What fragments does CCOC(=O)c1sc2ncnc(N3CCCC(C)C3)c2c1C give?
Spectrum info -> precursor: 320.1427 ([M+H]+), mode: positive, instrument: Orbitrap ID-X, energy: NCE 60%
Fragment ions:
292.111:999[C14H18N3O2S+] 210.033:360 55.054:337[C4H7+] 222.033:310[C9H8N3O2S+] 98.096:69[C6H12N+] 195.022:63[C8H7N2O2S+] 83.085:46[C6H11+]
